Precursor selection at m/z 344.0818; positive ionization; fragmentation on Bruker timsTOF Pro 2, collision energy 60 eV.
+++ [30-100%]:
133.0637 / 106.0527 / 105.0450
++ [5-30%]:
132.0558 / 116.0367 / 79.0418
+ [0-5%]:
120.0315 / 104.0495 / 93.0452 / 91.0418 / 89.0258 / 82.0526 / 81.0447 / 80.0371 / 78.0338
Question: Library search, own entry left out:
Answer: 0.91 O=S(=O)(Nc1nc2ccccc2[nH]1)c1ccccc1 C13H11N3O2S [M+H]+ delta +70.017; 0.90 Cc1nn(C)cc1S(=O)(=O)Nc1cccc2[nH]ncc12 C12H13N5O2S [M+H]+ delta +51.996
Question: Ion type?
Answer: [M+H]+
Question: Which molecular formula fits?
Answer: C15H13N5O3S
Question: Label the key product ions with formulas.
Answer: 132.0558 C7H6N3+; 116.0367 C7H4N2+; 106.0527 C6H6N2+; 105.0450 C6H5N2+
Question: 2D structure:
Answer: CCc1noc2ncc(S(=O)(=O)Nc3cccc4[nH]ncc34)cc12
